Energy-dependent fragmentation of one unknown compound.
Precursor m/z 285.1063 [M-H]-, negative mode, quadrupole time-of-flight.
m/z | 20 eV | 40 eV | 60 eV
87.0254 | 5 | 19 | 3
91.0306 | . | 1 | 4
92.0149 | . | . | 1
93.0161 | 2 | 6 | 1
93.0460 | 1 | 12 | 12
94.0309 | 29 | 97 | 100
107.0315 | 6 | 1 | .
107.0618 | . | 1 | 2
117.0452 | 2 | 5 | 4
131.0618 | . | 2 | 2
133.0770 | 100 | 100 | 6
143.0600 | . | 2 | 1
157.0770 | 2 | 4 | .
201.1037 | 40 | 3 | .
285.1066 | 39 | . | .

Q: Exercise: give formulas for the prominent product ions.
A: 201.1037 C12H13N2O-, 133.0770 C8H9N2-, 93.0460 C5H5N2-, 87.0254 C4H4FO-
Q: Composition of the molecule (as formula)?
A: C13H16F2N2O3
Q: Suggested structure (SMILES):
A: CC1CN(c2ncccc2C(=O)O)CC(C)(C(F)F)O1
Q: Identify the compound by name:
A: 2-[2-(difluoromethyl)-2,6-dimethylmorpholin-4-yl]pyridine-3-carboxylic acid
